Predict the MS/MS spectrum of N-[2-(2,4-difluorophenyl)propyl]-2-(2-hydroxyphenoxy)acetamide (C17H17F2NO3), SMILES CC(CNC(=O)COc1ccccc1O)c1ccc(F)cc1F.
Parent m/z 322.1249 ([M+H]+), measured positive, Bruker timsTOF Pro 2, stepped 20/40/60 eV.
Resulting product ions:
mz | int | assignment
95.050 | 128 | 
123.045 | 102 | 
127.036 | 999 | C7H5F2+
153.052 | 103 | C9H7F2+
154.060 | 210 | C9H8F2+
155.068 | 248 | C9H9F2+
172.094 | 96 | C9H12F2N+
322.126 | 657 | C17H18F2NO3+
CCS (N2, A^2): 170.0
